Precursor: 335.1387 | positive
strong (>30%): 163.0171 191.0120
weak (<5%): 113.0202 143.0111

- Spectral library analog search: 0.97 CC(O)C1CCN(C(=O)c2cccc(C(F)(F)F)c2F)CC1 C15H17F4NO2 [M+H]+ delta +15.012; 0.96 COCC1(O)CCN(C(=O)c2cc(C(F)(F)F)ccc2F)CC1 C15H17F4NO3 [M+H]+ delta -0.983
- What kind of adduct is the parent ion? [M+H]+
- Which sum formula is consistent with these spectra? C15H18F4N2O2
- Key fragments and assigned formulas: 191.0120 C8H3F4O+, 163.0171 C7H3F4+
- The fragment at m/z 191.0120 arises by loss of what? C7H16N2O
- Annotation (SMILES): CC(O)CN1CCN(C(=O)c2ccc(F)c(C(F)(F)F)c2)CC1
- Which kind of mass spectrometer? Bruker timsTOF Pro 2
- CE: 60 eV
- CCS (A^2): 178.7
